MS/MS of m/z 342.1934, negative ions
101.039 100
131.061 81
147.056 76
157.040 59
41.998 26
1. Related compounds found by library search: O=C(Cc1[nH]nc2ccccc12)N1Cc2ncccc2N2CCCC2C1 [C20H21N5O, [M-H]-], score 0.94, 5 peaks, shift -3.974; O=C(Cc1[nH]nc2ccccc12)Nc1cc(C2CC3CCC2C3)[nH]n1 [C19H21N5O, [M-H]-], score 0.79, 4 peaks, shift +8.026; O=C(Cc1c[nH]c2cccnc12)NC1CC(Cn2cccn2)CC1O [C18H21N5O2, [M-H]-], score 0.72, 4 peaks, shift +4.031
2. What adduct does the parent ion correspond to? [M-H]-
3. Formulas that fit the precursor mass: C18H25N5O2 (-0.4 ppm), C9H27FN9O2P (-0.8 ppm), C12H31Cl2N7 (-3.3 ppm); 14 CHNOPSFCl formulas within 5 ppm
4. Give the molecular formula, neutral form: C18H25N5O2
5. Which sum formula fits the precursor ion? C18H24N5O2-
6. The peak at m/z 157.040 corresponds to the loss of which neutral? C9H19N3O
7. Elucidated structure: CN(C)C(=O)N1CCN(C(=O)Cc2[nH]nc3ccccc23)C(C)(C)C1
8. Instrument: Orbitrap ID-X
9. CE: NCE 60
